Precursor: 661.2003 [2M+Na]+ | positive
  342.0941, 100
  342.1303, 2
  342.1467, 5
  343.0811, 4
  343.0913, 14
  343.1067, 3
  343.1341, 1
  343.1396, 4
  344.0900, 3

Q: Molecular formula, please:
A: C15H12F3N5
Q: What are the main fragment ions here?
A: 342.0941 C15H12F3N5Na+
Q: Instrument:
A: Bruker timsTOF Pro 2
Q: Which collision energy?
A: 40 eV
Q: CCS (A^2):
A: 259.4
